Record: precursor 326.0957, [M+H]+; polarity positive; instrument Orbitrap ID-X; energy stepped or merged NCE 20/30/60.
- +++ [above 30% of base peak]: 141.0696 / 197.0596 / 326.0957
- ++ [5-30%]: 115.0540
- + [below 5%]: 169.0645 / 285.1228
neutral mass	325.0885
formula	C17H15N3O2S
fragments	197.0596 C13H9O2+; 141.0696 C11H9+
smiles	CCc1nnc(NC(=O)c2ccc(Oc3ccccc3)cc2)s1
